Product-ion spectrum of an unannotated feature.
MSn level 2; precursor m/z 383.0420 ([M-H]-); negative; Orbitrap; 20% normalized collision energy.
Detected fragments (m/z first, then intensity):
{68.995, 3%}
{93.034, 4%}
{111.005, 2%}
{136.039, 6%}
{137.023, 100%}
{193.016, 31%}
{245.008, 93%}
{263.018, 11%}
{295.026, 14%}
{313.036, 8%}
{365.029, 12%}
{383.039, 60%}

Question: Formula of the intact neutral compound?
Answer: C17H12ClF3N2O3
Question: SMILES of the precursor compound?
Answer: O=C(c1ccccc1O)N1N=C(c2ccc(Cl)cc2)CC1(O)C(F)(F)F
Question: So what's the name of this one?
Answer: [3-(4-chlorophenyl)-5-hydroxy-5-(trifluoromethyl)-4H-pyrazol-1-yl]-(2-hydroxyphenyl)methanone
